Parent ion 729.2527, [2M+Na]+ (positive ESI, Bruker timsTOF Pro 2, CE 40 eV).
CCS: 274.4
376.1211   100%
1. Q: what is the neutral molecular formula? C18H19N5OS
2. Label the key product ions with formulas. 376.1211 C18H19N5NaOS+
3. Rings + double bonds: 12
